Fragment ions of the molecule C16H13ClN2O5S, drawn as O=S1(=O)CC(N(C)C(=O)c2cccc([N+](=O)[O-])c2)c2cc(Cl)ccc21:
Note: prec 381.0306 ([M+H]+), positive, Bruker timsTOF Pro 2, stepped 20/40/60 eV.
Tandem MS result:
strong (>30%): 104.0258 150.0191 [C7H4NO3+] 181.0614 [C8H9N2O3+]
medium (5-30%): 76.0307 [C6H4+] 135.0686
weak (<5%): 101.0388 [C8H5+] 102.0465 [C8H6+] 200.9776 [C8H6ClO2S+]
Collision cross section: 182.5
